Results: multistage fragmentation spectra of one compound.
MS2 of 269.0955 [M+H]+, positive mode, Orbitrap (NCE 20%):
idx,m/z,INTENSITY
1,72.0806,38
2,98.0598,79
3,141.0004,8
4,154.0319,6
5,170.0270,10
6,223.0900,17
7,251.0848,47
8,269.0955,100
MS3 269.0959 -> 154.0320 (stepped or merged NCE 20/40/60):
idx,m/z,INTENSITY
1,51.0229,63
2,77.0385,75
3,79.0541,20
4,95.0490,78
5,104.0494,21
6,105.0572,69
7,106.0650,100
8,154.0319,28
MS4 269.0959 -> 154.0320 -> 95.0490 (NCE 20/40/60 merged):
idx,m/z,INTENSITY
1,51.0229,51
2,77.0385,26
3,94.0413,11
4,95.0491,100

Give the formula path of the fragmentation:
C12H17N2O3S+ -(C5H9NO2)-> C7H8NOS+ -(CHNS)-> C6H7O+
{"formula": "C12H16N2O3S", "smiles": "O=C(CNS(=O)(=O)c1ccccc1)N1CCCC1"}
